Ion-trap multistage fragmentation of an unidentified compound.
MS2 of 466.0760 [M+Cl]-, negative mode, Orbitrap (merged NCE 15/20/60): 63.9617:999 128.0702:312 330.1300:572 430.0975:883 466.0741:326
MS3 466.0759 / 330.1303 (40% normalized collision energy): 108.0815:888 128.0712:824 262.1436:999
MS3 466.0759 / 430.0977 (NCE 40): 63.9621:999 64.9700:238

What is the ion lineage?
C21H22Cl2N3O3S-, minus ClH gives C21H21ClN3O3S-
Empirical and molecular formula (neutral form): C21H22ClN3O3S. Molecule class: Sulfanilides. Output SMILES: [nH]1cc(CCNC(=O)c2ccc(Cl)c(N3CCCCS3(=O)=O)c2)c2ccccc12.
